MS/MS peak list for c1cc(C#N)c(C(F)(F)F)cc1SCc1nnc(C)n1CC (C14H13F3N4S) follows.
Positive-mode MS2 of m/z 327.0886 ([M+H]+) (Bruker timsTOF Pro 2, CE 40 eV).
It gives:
96.056 3
97.064 85
110.071 5
124.087 83
125.095 100
